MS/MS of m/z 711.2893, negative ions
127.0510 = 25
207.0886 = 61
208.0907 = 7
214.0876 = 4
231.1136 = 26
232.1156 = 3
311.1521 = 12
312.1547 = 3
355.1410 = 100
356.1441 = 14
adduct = [2M-H]-
formula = C18H20N4O4
smiles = O=C(O)Cn1ccc(NC(=O)C2CC(=O)N(CCc3ccccc3)C2)n1
instrument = Bruker timsTOF Pro 2
collision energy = 40 eV
ccs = 256.6
